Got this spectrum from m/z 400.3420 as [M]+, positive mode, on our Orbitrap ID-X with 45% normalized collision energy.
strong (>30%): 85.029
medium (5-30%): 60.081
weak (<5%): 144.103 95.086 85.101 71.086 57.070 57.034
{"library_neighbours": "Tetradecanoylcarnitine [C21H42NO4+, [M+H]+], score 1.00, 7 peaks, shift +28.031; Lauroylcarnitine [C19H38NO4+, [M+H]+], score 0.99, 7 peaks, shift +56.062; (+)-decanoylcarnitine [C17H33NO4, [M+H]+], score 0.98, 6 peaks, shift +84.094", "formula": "C23H46NO4+", "fragments": "85.029 C4H5O2+; 60.081 C3H10N+", "class": "Lipids and lipid-like molecules > Fatty Acyls > Fatty acid esters", "np_class": "Fatty acids > Fatty esters > Fatty acyl carnitines", "groups": "carboxylic acid, ester, quaternary ammonium, long alkyl chain", "smiles": "C(CC)CCCCCCCCCCCCC(=O)OC(CC(=O)O)C[N+](C)(C)C", "name": "Palmitoylcarnitine", "main_genus": "Homo"}
